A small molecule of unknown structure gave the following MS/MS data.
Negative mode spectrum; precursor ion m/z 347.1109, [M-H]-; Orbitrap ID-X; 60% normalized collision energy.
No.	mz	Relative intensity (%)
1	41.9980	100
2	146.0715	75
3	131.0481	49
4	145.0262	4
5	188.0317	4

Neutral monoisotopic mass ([M-H]-): 347.1109 + 1.0073 = 348.1182 Da
Formula: C17H15F3N4O, -4.7 ppm, RDBE 11 (one of 45 candidates at 5 ppm).
Interpreting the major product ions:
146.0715 C8H8N3-, loss of C9H6F3NO
145.0262 C7H4F3-, loss of C10H10N4O
131.0481 C7H5N3-, loss of C10H9F3NO
41.9980 CNO-, loss of C16H14F3N3; cyanate
Possible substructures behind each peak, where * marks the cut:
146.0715 *Cc1nc2cccnc2n1C
145.0262 *c1ccc(C(F)(F)F)cc1
131.0481 *c1nc2cccnc2n1C
On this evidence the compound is N-(2-{3-METHYL-3H-IMIDAZO[4,5-B]PYRIDIN-2-YL}ETHYL)-4-(TRIFLUOROMETHYL)BENZAMIDE (C17H15F3N4O), SMILES Cn1c(CCNC(=O)c2ccc(C(F)(F)F)cc2)nc2cccnc21.
